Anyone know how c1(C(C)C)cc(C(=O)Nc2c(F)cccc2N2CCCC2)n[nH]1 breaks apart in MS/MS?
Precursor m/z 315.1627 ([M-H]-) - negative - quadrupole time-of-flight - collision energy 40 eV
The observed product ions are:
181.0524=12 209.0478=46(C11H5N4O-) 240.1015=29(C13H12N4O-) 241.1100=34(C13H13N4O-) 253.1088=11(C14H13N4O-) 267.1258=25(C15H15N4O-) 279.1260=81(C16H15N4O-) 295.1577=100(C17H19N4O-)
